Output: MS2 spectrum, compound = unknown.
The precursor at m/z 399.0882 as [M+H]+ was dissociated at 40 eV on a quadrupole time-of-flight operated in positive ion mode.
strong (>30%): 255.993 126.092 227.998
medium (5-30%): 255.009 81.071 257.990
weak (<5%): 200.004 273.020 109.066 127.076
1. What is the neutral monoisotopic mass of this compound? 398.0800
2. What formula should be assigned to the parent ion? C18H21Cl2N2O4+
3. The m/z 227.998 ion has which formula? C10H8Cl2NO+
4. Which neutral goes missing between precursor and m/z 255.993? C7H13NO2
5. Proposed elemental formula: C18H20Cl2N2O4
6. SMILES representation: O=C(O)C1CCC(NC(=O)C2CCN(c3cc(Cl)ccc3Cl)C2=O)CC1
